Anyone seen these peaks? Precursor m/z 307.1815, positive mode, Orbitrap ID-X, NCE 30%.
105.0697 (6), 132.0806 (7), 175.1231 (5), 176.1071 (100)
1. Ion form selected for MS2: [M+H]+
2. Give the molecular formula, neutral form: C20H22N2O
3. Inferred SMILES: c1(CC(=O)NCCn2c(C)cc3ccccc32)cccc(C)c1
